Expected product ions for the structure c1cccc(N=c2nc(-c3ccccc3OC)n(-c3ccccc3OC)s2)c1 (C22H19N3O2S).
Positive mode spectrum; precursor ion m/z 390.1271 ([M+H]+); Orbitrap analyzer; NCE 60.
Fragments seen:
strong (>30%): 107.049 [C7H7O+] 120.044 196.076 240.102
medium (5-30%): 79.054 [C6H7+] 91.054 [C7H7+] 95.049 [C6H7O+] 118.041 119.049 121.065 132.045 134.060 212.053 225.079 239.064 267.059 [C15H11N2OS+]
